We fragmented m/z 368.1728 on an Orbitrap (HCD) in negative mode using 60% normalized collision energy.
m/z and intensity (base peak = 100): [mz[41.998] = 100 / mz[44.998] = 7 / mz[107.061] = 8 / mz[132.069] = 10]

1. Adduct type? [M-H]-
2. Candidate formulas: C19H23N5O3 (0.0 ppm), C18H31Cl2F2N (-0.2 ppm), C15H28FNO8 (+0.5 ppm), C14H26F3N5OS (-2.5 ppm); 26 CHNOPSFCl formulas within 5 ppm
3. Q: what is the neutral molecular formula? C19H23N5O3
4. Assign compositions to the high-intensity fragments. 132.069 C8H8N2-, 107.061 C6H7N2-, 41.998 CNO-
5. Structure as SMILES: Cn1c(C2C(C3CC3)CCN2C(=O)c2cnc3c(c2)CCOC3)n[nH]c1=O
